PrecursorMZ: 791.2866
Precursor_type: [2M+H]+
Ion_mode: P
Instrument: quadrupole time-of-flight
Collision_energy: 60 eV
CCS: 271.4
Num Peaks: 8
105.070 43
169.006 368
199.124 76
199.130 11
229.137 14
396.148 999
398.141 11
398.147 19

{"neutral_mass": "395.1401", "formula": "C22H22ClN3O2", "precursor_ion": "C44H45Cl2N6O4+", "smiles": "COc1ccc(C(=O)N2CCc3c(ncn3CCc3ccccc3)C2)cc1Cl"}
